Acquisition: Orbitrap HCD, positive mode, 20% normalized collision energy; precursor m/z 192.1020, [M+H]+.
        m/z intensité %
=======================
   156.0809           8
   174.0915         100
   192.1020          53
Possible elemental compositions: C11H13NO2 (+0.5 ppm), C6H14ClN5 (+5.0 ppm)
From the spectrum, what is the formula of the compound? C11H13NO2
Which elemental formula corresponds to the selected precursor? C11H14NO2+
Which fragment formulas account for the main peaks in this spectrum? 174.0915 C11H12NO+; 156.0809 C11H10N+
Precursor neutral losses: H2O (water) to 174.0915, H4O2 (two waters) to 156.0809
Elucidated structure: O=C(O)c1ccccc1N1CCCC1
